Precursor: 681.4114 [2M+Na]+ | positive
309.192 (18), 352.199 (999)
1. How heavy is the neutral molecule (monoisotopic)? 329.2103
2. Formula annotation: C19H27N3O2
3. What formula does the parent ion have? C38H54N6NaO4+
4. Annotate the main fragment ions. 352.199 C19H27N3NaO2+
5. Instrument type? Bruker timsTOF Pro 2
6. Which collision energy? 20/40/60 eV combined
7. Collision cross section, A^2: 271.8
